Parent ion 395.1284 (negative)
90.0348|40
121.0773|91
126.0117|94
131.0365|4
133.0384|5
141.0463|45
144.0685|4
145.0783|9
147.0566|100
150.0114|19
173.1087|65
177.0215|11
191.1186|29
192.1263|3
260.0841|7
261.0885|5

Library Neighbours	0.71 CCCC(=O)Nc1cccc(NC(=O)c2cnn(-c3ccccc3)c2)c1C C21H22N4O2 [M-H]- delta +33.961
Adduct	[M-H]-
Formula	C21H21ClN4O2
Precursor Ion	C21H20ClN4O2-
Fragments	191.1186 C11H15N2O-; 173.1087 C11H13N2-; 147.0566 C8H7N2O-; 144.0685 C9H8N2-; 141.0463 C9H5N2-; 121.0773 C7H9N2-
Smiles	CCCC(=O)Nc1cccc(NC(=O)c2cnn(-c3ccccc3Cl)c2)c1C
Instrument	Bruker timsTOF Pro 2
Collision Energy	60 eV
Ccs	206.1
